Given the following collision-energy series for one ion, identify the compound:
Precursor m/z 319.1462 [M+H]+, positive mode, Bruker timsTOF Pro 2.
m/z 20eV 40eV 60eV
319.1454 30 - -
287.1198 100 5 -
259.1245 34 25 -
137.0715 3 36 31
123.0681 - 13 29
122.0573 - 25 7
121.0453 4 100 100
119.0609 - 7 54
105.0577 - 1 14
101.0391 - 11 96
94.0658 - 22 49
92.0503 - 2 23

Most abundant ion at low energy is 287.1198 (C16H16FN2O2+); at high energy it is 121.0453 (C8H6F+).
FRAGMENTS	287.1198 C16H16FN2O2+; 259.1245 C15H16FN2O+; 137.0715 C7H9N2O+; 123.0681 C7H9NO+; 121.0453 C8H6F+; 119.0609 C7H7N2+; 105.0577 C7H7N+; 101.0391 C8H5+
FORMULA	C17H19FN2O3
SMILES	COC(C)(C(=O)NCc1cc(C)[nH]c(=O)c1)c1ccccc1F
